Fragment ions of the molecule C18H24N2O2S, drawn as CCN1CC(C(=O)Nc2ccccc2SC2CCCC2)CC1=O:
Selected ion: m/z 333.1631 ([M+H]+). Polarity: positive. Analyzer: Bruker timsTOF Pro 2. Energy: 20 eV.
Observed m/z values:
* 84.046	2.6 C4H6NO+
* 112.077	20.8 C6H10NO+
* 126.038	9.7 C6H8NS+
* 140.071	11.8 C7H10NO2+
* 190.033	5.8 C10H8NOS+
* 194.101	28.6 C11H16NS+
* 208.044	63.2 C10H10NO2S+
* 247.090	2.6 C13H15N2OS+
* 265.101	100.0 C13H17N2O2S+
* 276.106	33.1 C15H18NO2S+
* 333.165	94.6 C18H25N2O2S+
